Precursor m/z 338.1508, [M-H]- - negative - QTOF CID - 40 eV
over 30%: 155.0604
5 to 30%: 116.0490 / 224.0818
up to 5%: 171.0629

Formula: C19H21N3O3
Smiles: N#CCn1c(C(=O)NC2CC(O)C23CCOCC3)cc2ccccc21
